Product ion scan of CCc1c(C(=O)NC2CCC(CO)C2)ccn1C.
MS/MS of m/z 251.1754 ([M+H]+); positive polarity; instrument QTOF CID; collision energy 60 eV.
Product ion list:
77.0396 29
79.0555 88
80.0505 86
81.0583 72
81.0708 48
82.0662 147
91.0558 22
92.0503 187
93.0584 999
106.0656 27
107.0740 46
108.0455 32
108.0817 196
110.0975 24
121.0530 273
136.0770 348
